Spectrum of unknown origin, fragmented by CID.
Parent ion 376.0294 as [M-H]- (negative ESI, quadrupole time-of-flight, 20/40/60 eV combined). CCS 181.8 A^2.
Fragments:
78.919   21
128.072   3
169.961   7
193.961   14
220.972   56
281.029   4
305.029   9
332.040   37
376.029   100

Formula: C16H16BrN3O3
Name: 1-[1-(4-bromophenyl)-1H-pyrazole-4-carbonyl]piperidine-3-carboxylic acid
Smiles: O=C(O)C1CCCN(C(=O)c2cnn(-c3ccc(Br)cc3)c2)C1
